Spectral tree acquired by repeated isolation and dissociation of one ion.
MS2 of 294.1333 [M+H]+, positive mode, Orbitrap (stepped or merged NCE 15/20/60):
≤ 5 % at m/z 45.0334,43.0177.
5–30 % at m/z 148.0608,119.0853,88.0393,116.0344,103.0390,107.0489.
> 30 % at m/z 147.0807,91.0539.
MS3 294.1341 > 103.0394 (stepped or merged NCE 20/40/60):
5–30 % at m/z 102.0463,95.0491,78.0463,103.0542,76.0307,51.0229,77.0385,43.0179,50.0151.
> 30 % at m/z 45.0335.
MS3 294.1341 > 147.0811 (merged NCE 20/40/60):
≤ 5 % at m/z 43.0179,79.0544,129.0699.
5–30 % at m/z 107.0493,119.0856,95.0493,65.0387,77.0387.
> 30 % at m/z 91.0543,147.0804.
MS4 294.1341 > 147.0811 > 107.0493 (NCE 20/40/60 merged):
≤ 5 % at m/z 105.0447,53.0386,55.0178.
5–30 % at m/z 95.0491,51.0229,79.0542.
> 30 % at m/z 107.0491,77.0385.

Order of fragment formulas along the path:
C15H20NO5+ -(C11H13NO2)-> C4H7O3+
C15H20NO5+ -(C5H9NO4)-> C10H11O+ -(C3H4)-> C7H7O+
{"formula": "C15H19NO5", "smiles": "COC(=O)COCC(=O)NC1CC(C)Oc2ccccc21"}
